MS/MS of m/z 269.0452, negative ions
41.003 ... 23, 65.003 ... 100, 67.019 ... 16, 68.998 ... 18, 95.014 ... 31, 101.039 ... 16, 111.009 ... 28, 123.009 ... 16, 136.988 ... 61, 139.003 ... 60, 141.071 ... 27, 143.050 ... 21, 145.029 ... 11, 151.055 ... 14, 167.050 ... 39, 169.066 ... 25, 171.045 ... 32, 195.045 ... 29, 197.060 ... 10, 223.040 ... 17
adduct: [M-H]-
formula: C15H10O5
class: Flavonoids / Flavones
np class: Shikimates and Phenylpropanoids > Flavonoids > Flavones
name: baicalein
smiles: O=c1cc(-c2ccccc2)oc2cc(O)c(O)c(O)c12
reported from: Scutellaria baicalensis, Scutellaria orientalis and 18 more
instrument: Orbitrap ID-X
collision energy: NCE 60%
